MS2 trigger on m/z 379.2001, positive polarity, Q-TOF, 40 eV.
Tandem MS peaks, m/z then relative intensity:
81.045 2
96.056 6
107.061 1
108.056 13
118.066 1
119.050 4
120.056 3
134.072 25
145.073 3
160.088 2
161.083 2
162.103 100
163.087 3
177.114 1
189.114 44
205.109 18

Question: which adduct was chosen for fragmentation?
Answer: [M+H]+
Question: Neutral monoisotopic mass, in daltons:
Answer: 378.1917
Question: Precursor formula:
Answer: C19H23N8O+
Question: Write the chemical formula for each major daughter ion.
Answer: 189.114 C10H13N4+; 162.103 C9H12N3+; 134.072 C7H8N3+
Question: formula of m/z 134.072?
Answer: C7H8N3+
Question: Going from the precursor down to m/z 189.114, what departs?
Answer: C9H10N4O
Question: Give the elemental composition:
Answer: C19H22N8O
Question: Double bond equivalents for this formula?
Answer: 13
Question: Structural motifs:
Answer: amide, benzene ring, piperidine
Question: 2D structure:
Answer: O=C(Cn1nnc(-c2ccc(C)cc2)n1)NC1CCCN(c2cccnn2)C1
Question: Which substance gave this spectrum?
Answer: 2-[5-(4-methylphenyl)-2H-1,2,3,4-tetrazol-2-yl]-N-[1-(pyridazin-3-yl)piperidin-3-yl]acetamide
